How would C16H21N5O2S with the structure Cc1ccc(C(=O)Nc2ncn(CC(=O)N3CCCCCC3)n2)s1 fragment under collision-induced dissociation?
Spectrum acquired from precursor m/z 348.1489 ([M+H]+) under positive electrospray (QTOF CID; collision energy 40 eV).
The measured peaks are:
98.0970 95 C6H12N+
99.0269 19 C5H7S+
112.1128 16 C7H14N+
125.0064 53 C6H5OS+
140.1079 11 C8H14NO+
250.1309 12 C11H16N5O2+
330.1394 100 C16H20N5OS+
348.1491 7 C16H22N5O2S+
CCS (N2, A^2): 188.6
